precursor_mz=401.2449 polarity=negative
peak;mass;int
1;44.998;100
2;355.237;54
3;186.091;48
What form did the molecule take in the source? [M+HCOO]-
What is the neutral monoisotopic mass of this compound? 356.2464
Best-fit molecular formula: C22H32N2O2
Best-matching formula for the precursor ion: C23H33N2O4-
Compound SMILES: CC(C)C1CCC(C(=O)NC(Cc2ccccc2)C(=O)NC2CC2)CC1
Which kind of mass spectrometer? Orbitrap ID-X
CE: NCE 20
